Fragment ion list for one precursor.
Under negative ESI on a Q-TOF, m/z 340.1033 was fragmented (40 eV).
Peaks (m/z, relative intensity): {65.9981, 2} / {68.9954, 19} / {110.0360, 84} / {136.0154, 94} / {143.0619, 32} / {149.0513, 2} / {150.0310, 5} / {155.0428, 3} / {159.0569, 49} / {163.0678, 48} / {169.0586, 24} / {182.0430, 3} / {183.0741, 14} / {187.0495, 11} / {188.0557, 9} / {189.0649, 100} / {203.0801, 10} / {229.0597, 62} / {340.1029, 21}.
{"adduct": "[M-H]-", "fragments": "229.0597 C10H8F3N2O-; 189.0649 C8H8F3N2-; 159.0569 C9H7N2O-; 136.0154 C5H2N3O2-; 110.0360 C4H4N3O-", "formula": "C14H14F3N5O2", "groups": "amide, phenol, pyrazole, trifluoromethyl", "smiles": "O=C(Cn1nc(C(F)(F)F)c2c1CCCC2)Nc1ccc(O)nn1"}
